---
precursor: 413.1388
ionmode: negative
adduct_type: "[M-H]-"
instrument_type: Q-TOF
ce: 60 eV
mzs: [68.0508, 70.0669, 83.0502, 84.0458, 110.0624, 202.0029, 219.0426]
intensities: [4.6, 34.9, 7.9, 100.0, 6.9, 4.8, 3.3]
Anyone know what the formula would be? C21H23ClN4O3
Deduced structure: O=C(C1CC1)N1CCCN(C(=O)Nc2ccnc(Oc3ccccc3Cl)c2)CC1
